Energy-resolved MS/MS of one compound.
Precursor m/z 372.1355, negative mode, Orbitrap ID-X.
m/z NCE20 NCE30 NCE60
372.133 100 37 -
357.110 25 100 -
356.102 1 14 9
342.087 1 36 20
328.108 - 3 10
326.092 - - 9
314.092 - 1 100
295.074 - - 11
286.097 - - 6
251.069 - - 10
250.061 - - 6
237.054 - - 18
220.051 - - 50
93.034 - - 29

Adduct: [M-H]-
Fragments: 357.110 C21H15N3O3-, 356.102 C21H14N3O3-, 342.087 C20H12N3O3-, 328.108 C20H14N3O2-, 314.092 C19H12N3O2-, 93.034 C6H5O-
Formula: C22H19N3O3
Smiles: c1cc(Oc2ccccc2)ccc1Nc1ncnc2cc(OC)c(OC)cc12
